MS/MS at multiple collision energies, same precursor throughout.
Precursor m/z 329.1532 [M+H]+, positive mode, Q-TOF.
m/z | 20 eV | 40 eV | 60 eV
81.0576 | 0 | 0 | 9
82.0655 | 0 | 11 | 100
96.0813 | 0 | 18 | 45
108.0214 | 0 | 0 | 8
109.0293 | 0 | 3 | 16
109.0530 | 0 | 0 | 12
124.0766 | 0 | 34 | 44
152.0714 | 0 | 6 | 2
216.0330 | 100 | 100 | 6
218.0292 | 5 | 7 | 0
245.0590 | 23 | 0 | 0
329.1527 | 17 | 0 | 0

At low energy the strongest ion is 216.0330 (C8H10NO4S+), but at high energy 82.0655 (C5H8N+) outgrows it.
MolecularFormula: C15H24N2O4S. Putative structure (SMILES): Cc1oc(S(=O)(=O)N(C)C)cc1C(=O)N1CC(C)(C)C1(C)C.
